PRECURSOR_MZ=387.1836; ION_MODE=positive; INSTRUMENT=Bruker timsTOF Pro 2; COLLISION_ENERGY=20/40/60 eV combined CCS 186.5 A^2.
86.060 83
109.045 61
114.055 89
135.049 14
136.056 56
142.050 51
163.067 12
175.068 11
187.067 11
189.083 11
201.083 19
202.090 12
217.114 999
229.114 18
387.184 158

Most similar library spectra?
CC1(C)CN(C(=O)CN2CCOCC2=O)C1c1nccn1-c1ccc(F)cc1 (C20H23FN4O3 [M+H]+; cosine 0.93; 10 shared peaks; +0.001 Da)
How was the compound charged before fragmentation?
[M+H]+
Formula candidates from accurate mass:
C20H23FN4O3 (+2.3 ppm), C12H24F6N4O3 (+2.8 ppm), C16H29ClF2N2O4 (-5.4 ppm), C12H31ClN8S2 (-9.9 ppm); 94 CHNOPSFCl formulas within 10 ppm
Deduce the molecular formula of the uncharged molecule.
C20H23FN4O3
Give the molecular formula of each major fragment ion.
217.114 C13H14FN2+; 142.050 C6H8NO3+; 114.055 C5H8NO2+; 109.045 C7H6F+; 86.060 C4H8NO+
Suggested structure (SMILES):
CC1(C)CN(C(=O)CN2CCOCC2=O)C1c1nccn1-c1cccc(F)c1
What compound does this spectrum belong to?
4-(2-{2-[1-(3-fluorophenyl)-1H-imidazol-2-yl]-3,3-dimethylazetidin-1-yl}-2-oxoethyl)morpholin-3-one
